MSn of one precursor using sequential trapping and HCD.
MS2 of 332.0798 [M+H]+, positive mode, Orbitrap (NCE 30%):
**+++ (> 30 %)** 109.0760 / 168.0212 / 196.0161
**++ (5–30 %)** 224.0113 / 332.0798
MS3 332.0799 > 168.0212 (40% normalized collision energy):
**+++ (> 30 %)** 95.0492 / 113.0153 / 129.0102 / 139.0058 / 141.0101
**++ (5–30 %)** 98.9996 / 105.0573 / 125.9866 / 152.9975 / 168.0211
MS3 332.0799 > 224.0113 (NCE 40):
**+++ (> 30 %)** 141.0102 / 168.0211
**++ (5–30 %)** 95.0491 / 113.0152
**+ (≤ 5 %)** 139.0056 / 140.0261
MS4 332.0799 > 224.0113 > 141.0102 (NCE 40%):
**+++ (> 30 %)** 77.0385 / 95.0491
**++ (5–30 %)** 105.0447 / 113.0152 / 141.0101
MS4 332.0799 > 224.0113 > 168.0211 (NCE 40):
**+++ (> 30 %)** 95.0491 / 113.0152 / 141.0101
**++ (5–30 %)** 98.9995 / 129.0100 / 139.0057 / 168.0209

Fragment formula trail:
C16H15ClN3O3+ -(C8H8N2O2)-> C8H7ClNO+
C16H15ClN3O3+ -(C6H8N2)-> C10H7ClNO3+ -(C3HNO2)-> C7H6ClO+
C16H15ClN3O3+ -(C6H8N2)-> C10H7ClNO3+ -(C2O2)-> C8H7ClNO+
Q: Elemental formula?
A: C16H14ClN3O3
Q: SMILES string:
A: Cc1ccncc1NC(=O)CN1C(=O)COc2ccc(Cl)cc21
Q: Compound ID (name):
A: 2-(6-chloro-3-oxo-2,3-dihydro-4H-1,4-benzoxazin-4-yl)-N-(4-methylpyridin-3-yl)acetamide
